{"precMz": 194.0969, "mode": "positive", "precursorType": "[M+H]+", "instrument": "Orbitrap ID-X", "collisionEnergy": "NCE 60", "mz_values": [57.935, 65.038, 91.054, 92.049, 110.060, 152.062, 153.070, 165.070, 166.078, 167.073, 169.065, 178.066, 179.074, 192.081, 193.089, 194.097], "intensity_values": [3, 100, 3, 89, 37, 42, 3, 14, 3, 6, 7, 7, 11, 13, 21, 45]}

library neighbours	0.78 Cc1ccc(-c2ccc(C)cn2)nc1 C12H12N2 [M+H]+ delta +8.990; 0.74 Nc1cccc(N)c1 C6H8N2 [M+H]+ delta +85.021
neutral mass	193.0891
candidate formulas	C14H11N (+2.5 ppm), C11H12FNO (-3.5 ppm)
formula	C14H11N
fragments	193.089 C14H11N+, 179.074 C13H9N+, 92.049 C6H6N+
class	Methylpyridines
smiles	Cc1cccc(C#Cc2ccccc2)n1
name	MPEP
